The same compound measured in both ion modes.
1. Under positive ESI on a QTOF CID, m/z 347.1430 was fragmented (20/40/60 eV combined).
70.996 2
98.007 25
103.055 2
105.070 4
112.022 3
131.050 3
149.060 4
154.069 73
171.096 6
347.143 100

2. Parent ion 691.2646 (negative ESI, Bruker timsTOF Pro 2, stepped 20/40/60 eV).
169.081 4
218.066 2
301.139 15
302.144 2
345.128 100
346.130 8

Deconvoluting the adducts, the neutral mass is 346.1357 from 347.1430 as [M+H]+; 346.1359 from 691.2646 as [2M-H]-.
1. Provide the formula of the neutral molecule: C18H22N2O3S
2. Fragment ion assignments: from the [M+H]+ precursor, 171.096 C8H15N2S+, 154.069 C8H12NS+, 149.060 C9H9O2+, 105.070 C8H9+, 98.007 C4H4NS+
3. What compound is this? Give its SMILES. CC(C)(C)c1nc(CNC(=O)CCc2ccc(C(=O)O)cc2)cs1
